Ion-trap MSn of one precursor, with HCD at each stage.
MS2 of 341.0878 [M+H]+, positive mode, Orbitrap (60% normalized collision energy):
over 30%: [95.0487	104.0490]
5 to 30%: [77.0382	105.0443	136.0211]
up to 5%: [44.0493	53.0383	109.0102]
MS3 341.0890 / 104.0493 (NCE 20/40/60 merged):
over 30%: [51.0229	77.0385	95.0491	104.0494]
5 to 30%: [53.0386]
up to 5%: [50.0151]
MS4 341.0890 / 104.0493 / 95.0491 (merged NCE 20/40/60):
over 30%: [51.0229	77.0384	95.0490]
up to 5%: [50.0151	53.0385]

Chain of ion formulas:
C17H17N4S2+, minus C10H11N3S2 gives C7H6N+
1. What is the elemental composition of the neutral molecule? C17H16N4S2
2. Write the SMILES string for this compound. CN(C)N=C1SC(=Nc2ccccc2)C(=Nc2ccccc2)S1
3. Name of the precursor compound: 4,5-bis(phenylimino)-1,3-dithiolan-2-one dimethylhydrazone
